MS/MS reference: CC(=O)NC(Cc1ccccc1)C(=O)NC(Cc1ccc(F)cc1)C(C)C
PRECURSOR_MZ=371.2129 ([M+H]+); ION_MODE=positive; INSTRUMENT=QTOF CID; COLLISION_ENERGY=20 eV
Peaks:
**big peaks (> 30 %)** 162.092 182.135 [C11H17FN+]
**mid-size peaks (5–30 %)** 109.046 [C7H6F+] 120.082 165.109 [C11H14F+] 190.087 [C11H12NO2+] 329.204 [C20H26FN2O+]
**small peaks (≤ 5 %)** 123.062 [C8H8F+] 371.214 [C22H28FN2O2+]
Collision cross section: 184.5
